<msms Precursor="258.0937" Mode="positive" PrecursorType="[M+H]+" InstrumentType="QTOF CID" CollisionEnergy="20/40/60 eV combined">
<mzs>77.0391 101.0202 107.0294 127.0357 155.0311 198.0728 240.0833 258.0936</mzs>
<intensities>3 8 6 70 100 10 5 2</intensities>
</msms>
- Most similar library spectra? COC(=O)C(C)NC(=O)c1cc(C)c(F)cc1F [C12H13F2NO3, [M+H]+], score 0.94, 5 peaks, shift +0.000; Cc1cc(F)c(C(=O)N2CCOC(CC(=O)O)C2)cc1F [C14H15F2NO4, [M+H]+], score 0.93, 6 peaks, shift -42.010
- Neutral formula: C12H13F2NO3
- Formula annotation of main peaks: 240.0833 C12H12F2NO2+; 198.0728 C10H10F2NO+; 155.0311 C8H5F2O+; 127.0357 C7H5F2+; 107.0294 C7H4F+
- Substructure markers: 77.0391 = phenyl
- Key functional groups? carboxylic acid, amide, benzene ring
- Molecule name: 3-{1-[4-(difluoromethyl)phenyl]-N-methylformamido}propanoic acid
- SMILES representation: CN(CCC(=O)O)C(=O)c1ccc(C(F)F)cc1
